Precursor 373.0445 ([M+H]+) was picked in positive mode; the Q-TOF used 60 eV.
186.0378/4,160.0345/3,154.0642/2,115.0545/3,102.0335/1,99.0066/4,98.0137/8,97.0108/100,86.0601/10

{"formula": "C15H17ClN2O3S2", "smiles": "O=S(=O)(c1cc(NCc2cccs2)ccc1Cl)N1CCOCC1", "name": "4-chloro-3-(morpholine-4-sulfonyl)-N-[(thiophen-2-yl)methyl]aniline"}
